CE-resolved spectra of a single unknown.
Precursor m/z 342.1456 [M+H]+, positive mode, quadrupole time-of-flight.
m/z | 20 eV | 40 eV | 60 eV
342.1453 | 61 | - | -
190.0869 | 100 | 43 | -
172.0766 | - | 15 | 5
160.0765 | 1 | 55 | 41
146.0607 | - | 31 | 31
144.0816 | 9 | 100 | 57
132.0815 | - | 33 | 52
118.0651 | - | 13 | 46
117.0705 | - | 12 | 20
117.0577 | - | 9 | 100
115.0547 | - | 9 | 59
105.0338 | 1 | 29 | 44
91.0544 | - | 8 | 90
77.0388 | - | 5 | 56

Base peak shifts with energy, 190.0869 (C11H12NO2+) first, then 117.0577 (C8H7N+) at the top of the ramp.
1. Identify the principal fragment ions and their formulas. 190.0869 C11H12NO2+, 172.0766 C11H10NO+, 160.0765 C10H10NO+, 146.0607 C9H8NO+, 144.0816 C10H10N+, 132.0815 C9H10N+, 118.0651 C8H8N+, 117.0705 C9H9+
2. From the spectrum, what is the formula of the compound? C18H19N3O4
3. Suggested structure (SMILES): O=C(NCc1ccccc1[N+](=O)[O-])c1ccccc1N1CCOCC1
